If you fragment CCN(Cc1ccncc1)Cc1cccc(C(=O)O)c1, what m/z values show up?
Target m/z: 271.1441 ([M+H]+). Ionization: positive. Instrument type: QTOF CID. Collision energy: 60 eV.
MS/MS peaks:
MAJOR (30-100%)	135.0449, 77.0397, 80.0508, 107.0500, 89.0394
MODERATE (5-30%)	79.0550, 91.0551, 117.0343, 93.0583, 90.0469
MINOR (0-5%)	92.0496, 133.0297, 105.0343
Collision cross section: 161.8
